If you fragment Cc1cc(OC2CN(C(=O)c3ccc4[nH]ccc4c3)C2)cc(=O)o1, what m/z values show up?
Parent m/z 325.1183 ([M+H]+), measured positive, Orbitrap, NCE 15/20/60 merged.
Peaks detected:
134.0595/0.08;
144.0440/1.00;
199.0863/0.07;
325.1177/0.17
